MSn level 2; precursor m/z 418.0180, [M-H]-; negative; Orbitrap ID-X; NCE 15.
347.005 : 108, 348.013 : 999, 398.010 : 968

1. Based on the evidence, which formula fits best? C17H10F5NO4S
2. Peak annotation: 398.010 C17H8F4NO4S-
3. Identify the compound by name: (Rac)-PT2399
4. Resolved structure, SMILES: N#Cc1cc(F)cc(Oc2ccc(S(=O)(=O)C(F)F)c3c2CC(F)(F)C3O)c1
